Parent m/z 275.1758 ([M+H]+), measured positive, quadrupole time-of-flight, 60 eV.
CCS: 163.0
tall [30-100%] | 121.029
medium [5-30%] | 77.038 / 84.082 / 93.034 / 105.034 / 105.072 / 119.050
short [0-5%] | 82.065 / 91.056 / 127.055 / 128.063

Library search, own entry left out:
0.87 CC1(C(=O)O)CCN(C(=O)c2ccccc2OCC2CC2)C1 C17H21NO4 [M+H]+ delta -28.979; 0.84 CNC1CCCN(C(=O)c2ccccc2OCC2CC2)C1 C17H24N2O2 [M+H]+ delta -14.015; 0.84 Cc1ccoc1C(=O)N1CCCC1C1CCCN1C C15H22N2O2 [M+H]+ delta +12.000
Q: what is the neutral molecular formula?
C16H22N2O2
Interpreted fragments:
121.029 C7H5O2+; 93.034 C6H5O+; 84.082 C5H10N+
Which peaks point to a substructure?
105.034 = benzoyl, 77.038 = phenyl
Which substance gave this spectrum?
1-{1-[2-(cyclopropylmethoxy)benzoyl]pyrrolidin-3-yl}methanamine
Putative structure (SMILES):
NCC1CCN(C(=O)c2ccccc2OCC2CC2)C1
